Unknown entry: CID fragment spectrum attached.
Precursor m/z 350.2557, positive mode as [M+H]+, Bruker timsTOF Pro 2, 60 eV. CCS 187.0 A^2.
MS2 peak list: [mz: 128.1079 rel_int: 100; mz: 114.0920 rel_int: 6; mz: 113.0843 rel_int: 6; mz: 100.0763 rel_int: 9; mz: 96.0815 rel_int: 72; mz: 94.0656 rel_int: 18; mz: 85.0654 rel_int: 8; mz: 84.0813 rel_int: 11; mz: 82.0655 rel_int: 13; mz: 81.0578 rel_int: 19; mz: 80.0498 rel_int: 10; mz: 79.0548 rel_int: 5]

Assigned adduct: [M+H]+. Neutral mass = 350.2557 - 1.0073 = 349.2484 Da.
With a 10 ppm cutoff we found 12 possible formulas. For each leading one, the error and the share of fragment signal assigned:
C15H32FN5O3 -1.4 ppm, 90%
C18H31N5O2 +1.9 ppm, 100%
C18H36FNO2S +9.6 ppm, 90%
Going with C18H31N5O2 here - most fragments fit it, +1.9 ppm off, RDBE 6.
Top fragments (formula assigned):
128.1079 C7H14NO+, loss of C11H18N4O
96.0815 C6H10N+, loss of C12H22N4O2
94.0656 C6H8N+, loss of C12H24N4O2
84.0813 C5H10N+, loss of C13H22N4O2
82.0655 C5H8N+, loss of C13H24N4O2
81.0578 C5H7N+, loss of C13H25N4O2
80.0498 C5H6N+, loss of C13H26N4O2
Interpreted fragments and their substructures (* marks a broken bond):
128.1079 *CC1CC(OC)CN1C
96.0815 *CC1CC(*)CN1C
94.0656 *CC1CC(*)CN1C
84.0813 *C1CC(*)N(C)C1
Structure: COC1CC(CN(C)CC(=O)Nc2ccnn2C2CCCC2)N(C)C1 (C18H31N5O2).
